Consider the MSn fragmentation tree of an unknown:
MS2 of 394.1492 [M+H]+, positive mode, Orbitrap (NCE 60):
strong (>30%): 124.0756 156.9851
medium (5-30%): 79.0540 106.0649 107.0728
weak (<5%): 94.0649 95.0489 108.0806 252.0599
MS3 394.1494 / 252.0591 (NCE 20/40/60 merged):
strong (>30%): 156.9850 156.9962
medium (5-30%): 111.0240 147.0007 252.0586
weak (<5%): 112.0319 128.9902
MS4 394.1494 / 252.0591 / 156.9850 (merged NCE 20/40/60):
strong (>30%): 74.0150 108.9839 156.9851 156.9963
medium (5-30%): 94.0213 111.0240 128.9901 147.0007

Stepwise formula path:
C20H23ClF2N3O+, minus C7H11FN2 gives C13H12ClFNO+, minus C6H9N gives C7H3ClFO+
Question: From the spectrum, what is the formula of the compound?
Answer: C20H22ClF2N3O
Question: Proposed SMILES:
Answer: Cc1ccc(CNCC2(F)CCN(C(=O)c3ccc(F)c(Cl)c3)CC2)nc1
Question: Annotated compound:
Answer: Befiradol
